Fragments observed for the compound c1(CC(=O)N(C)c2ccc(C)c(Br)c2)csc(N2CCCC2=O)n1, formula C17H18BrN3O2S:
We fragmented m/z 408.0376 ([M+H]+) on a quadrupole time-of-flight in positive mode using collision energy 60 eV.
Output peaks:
<mz_array>181.0436 153.0485 120.0683 137.0712 184.9838 108.0687 109.0758 121.0760 119.0605 148.0631 70.9948</mz_array>
<intensity_array>100.0 92.4 30.0 26.6 24.2 13.7 13.0 13.0 11.6 10.3 7.6</intensity_array>
<ann>"C8H9N2OS+" "C7H9N2S+" "" "" "C7H8BrN+" "" "" "" "" "" ""</ann>
Ion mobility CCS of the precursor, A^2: 187.3
